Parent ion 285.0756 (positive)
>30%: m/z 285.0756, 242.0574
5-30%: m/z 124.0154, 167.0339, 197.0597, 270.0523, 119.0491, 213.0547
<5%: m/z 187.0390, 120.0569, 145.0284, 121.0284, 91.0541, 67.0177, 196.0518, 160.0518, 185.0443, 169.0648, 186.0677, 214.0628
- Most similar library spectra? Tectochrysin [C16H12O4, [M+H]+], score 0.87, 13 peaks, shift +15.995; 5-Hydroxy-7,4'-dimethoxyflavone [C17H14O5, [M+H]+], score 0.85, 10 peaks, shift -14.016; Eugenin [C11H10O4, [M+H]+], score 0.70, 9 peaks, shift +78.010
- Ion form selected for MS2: [M+H]+
- What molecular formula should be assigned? C16H12O5
- Fragment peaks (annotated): 270.0523 C15H10O5+, 242.0574 C14H10O4+, 145.0284 C9H5O2+, 119.0491 C8H7O+
- Annotated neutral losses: CH3 (a methyl radical) to 270.0523
- What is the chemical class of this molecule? Flavonoids / O-methylated flavonoids
- Enter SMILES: COc1cc(O)c2c(=O)cc(-c3ccc(O)cc3)oc2c1
- Identity: Genkwanin
- Which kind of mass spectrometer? Orbitrap ID-X
- Collision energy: merged NCE 20/60
